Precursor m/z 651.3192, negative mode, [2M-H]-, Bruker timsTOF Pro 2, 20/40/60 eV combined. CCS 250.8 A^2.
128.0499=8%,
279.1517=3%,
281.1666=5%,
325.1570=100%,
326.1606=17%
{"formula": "C19H22N2O3", "fragments": "325.1570 C19H21N2O3-; 281.1666 C18H21N2O-; 279.1517 C18H19N2O-; 128.0499 C9H6N-", "smiles": "c1cc(C(=O)N2CCCC(C(C)(C)C(=O)O)C2)c2ccncc2c1"}
